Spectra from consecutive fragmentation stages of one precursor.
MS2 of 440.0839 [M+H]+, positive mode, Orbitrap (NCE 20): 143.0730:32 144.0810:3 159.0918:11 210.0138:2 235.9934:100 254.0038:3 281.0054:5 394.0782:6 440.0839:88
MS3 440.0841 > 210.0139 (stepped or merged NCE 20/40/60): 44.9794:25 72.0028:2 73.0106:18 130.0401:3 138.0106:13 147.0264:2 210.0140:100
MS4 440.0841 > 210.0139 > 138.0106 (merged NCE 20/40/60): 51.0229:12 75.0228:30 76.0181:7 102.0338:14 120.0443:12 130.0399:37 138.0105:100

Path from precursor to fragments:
C22H19ClN3O3S+ -(C12H10N2O3)-> C10H9ClNS+
1. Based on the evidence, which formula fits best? C22H18ClN3O3S
2. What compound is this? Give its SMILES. Cc1nc(-c2ccccc2Cl)sc1C(=O)NC(Cc1c[nH]c2ccccc12)C(=O)O
